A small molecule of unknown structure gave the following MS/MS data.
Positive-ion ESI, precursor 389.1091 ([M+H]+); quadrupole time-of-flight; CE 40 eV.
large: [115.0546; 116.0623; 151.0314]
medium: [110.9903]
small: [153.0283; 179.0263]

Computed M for [M+H]+: 389.1091 - 1.0073 = 388.1018
Taking C20H21ClN2O2S from the 165 candidates at 10 ppm (+1.5 ppm error, RDBE 11).
Explained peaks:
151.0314 C9H8Cl+, loss of C11H14N2O2S
116.0623 C9H8+, loss of C11H14ClN2O2S
115.0546 C9H7+, loss of C11H15ClN2O2S
110.9903 C5H3OS+, loss of C15H19ClN2O
Each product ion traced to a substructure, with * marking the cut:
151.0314 *C1(c2cccc(Cl)c2)CC1
116.0623 *c1cccc(C2(*)CC2)c1
115.0546 *c1cccc(C2(*)CC2)c1
110.9903 *C(=O)c1ccsc1
Spectrum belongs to 1-[1-(3-chlorophenyl)cyclopropanecarbonyl]-4-(thiophene-3-carbonyl)-1,4-diazepane (C20H21ClN2O2S); structure given as c1(C(=O)N2CCCN(C(=O)C3(c4cccc(Cl)c4)CC3)CC2)ccsc1.
